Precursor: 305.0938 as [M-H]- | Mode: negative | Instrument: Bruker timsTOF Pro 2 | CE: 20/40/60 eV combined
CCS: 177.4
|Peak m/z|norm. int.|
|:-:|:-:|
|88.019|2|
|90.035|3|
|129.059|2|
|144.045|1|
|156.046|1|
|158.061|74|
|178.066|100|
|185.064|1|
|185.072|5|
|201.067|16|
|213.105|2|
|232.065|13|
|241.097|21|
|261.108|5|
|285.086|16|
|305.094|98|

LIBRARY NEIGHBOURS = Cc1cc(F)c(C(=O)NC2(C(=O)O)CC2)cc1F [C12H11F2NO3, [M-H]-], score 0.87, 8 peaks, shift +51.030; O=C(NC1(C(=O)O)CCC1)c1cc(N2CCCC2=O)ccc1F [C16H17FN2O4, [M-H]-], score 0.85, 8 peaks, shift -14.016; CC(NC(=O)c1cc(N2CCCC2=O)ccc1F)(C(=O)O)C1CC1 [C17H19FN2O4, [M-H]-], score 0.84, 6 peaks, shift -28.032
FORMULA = C15H15FN2O4
FRAGMENTS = 285.086 C15H13N2O4-; 241.097 C14H13N2O2-; 232.065 C12H9FN2O2-; 201.067 C11H9N2O2-; 185.072 C11H9N2O-; 158.061 C10H8NO-
NEUTRAL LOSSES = FH (hydrogen fluoride) to 285.086
GROUPS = carboxylic acid; amide; lactam; benzene ring; aryl fluoride
SMILES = O=C(NC1(C(=O)O)CC1)c1cc(N2CCCC2=O)ccc1F
